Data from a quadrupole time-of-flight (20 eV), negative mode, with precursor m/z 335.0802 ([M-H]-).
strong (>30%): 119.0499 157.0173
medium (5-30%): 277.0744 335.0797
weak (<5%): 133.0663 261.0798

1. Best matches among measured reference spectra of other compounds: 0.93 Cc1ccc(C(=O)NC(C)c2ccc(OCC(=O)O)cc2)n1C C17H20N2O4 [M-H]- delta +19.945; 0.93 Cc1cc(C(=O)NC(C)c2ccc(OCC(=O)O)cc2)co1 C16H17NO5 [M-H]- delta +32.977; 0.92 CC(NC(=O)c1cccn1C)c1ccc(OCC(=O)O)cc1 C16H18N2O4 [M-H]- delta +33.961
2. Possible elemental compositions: C16H17ClN2O4 (-0.6 ppm), C22H12N2O2 (-7.1 ppm), C18H13FN4S (+8.9 ppm); 96 CHNOPSFCl formulas within 10 ppm
3. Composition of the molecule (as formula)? C16H17ClN2O4
4. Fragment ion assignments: 277.0744 C14H14ClN2O2-; 157.0173 C6H6ClN2O-; 119.0499 C8H7O-
5. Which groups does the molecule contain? carboxylic acid; amide; benzene ring; aryl chloride
6. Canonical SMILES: CC(NC(=O)c1cc(Cl)cn1C)c1ccc(OCC(=O)O)cc1
7. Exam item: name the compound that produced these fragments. 2-(4-{1-[(4-chloro-1-methyl-1H-pyrrol-2-yl)formamido]ethyl}phenoxy)acetic acid
